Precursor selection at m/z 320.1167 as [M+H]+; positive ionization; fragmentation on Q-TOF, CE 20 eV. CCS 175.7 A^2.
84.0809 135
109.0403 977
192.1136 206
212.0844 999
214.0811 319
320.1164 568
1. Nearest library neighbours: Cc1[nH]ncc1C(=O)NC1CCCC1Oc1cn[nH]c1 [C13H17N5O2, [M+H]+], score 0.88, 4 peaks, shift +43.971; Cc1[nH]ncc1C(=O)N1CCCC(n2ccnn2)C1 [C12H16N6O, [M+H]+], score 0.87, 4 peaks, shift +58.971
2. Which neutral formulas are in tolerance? C9H17F4N5OS (+1.3 ppm), C16H18ClN3O2 (+2.1 ppm), C9H21NO11 (-6.4 ppm); 55 CHNOPSFCl formulas within 10 ppm
3. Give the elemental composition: C16H18ClN3O2
4. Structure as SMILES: Cc1[nH]ncc1C(=O)N1CCC(Oc2ccccc2Cl)CC1
